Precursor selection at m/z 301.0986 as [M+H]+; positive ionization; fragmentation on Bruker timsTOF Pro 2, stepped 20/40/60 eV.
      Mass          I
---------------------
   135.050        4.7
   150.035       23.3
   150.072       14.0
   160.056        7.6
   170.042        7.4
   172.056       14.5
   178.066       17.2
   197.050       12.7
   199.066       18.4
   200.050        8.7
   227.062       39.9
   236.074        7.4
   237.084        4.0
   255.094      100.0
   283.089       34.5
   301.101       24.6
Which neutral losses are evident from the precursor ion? H2O (water) to 283.089; CH2O2 (formic acid (or H2O + CO)) to 255.094; C3H6O2 (C3H6O2 (methyl acetate or propionic acid)) to 227.062
Assigned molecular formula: C16H13FN2O3
2D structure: O=C(O)c1ccc(C(=O)N2CCCc3cc(F)ccc32)cn1
